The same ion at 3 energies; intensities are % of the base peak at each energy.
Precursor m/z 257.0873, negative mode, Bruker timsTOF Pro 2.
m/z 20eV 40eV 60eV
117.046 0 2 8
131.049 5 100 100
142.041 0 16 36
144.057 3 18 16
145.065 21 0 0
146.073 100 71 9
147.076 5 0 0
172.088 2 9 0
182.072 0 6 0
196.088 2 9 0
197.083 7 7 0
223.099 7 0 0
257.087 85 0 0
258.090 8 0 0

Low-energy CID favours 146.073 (C8H8N3-), whereas high-energy CID favours 131.049 (C7H5N3-).
1. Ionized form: [M-H]-
2. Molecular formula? C13H14N4S
3. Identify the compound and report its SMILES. Cc1ncsc1CN(C)c1nc2ccccc2[nH]1
